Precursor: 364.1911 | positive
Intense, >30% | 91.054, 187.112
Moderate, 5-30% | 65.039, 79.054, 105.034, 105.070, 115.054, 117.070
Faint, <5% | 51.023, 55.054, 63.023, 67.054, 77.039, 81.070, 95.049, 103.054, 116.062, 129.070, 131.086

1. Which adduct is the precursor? [M+H]+
2. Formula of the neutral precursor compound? C23H25NO3
3. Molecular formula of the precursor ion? C23H26NO3+
4. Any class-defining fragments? 105.034 = benzoyl; 91.054 = benzyl/tropylium; 77.039 = phenyl
5. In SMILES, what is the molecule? Cc1ccc2c(c1)C(O)(CC(=O)c1ccc(C3CCCCC3)cc1)C(=O)N2
6. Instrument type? Orbitrap ID-X, MSn scans merged into one pseudo-MS2
7. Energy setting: merged NCE 15/20/40/60
